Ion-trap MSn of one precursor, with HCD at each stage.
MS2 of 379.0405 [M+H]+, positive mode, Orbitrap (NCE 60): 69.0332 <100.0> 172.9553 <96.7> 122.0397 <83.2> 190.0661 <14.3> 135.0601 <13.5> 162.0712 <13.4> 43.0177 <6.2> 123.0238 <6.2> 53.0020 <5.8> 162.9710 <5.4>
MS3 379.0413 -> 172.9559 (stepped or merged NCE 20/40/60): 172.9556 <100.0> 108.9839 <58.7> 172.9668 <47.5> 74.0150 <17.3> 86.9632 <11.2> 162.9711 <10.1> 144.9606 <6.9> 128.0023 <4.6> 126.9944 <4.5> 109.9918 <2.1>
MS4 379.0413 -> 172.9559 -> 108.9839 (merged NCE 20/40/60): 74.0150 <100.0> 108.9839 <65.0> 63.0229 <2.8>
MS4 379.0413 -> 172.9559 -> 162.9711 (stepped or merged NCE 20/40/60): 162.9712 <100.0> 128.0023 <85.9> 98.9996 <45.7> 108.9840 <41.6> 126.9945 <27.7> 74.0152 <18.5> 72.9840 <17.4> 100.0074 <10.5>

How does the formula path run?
C18H14Cl2FN2O2+ -(C11H11FN2O)-> C7H3Cl2O+ -(CHClO)-> C6H2Cl+
Formula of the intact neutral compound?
C18H13Cl2FN2O2
Translate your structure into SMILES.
O=C(NCCc1coc(-c2ccc(F)cc2)n1)c1cccc(Cl)c1Cl
